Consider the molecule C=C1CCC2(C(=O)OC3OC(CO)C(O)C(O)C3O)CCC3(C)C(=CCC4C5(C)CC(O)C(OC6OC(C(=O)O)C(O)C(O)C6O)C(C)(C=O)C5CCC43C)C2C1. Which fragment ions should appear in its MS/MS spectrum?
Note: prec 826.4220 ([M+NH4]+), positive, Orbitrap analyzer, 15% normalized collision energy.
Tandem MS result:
[180.087,15] | [397.274,39] "C26H37O3+" | [407.294,34] "C28H39O2+" | [425.306,55] "C28H41O3+" | [435.288,17] "C29H39O3+" | [453.301,100] "C29H41O4+" | [471.311,57] "C29H43O5+"
